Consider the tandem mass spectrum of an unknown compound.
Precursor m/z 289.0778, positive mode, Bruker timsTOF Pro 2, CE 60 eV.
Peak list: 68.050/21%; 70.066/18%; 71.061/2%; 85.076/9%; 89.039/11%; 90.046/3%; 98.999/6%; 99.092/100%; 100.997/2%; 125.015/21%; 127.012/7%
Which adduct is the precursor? [M+H]+
Which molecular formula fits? C12H17ClN2O2S
Any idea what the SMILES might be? Cc1c(Cl)cccc1S(=O)(=O)N1CCCNCC1
What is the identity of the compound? 1-(3-chloro-2-methylbenzenesulfonyl)-1,4-diazepane
